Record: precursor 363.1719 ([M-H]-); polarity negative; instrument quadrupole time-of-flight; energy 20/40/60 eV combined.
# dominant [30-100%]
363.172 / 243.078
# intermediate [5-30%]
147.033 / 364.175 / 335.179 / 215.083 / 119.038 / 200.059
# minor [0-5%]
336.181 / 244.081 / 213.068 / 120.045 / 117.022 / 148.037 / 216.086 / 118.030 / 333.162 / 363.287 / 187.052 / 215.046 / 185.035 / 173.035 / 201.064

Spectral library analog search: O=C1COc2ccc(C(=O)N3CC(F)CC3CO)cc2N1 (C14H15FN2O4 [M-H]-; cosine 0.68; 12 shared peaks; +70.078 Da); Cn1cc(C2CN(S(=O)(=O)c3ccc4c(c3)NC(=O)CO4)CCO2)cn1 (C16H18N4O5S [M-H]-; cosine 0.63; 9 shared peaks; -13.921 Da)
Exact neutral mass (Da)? 364.1787
Formulas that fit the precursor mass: C22H24N2O3 (+1.3 ppm), C14H28N4O5S (+3.1 ppm), C14H28F4N2O2S (-4.4 ppm), C22H27ClF2 (+6.2 ppm); 62 CHNOPSFCl formulas within 10 ppm
From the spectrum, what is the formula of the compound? C22H24N2O3
Deduced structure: CCC(c1ccccc1)C1CCCN1C(=O)c1ccc2c(c1)NC(=O)CO2
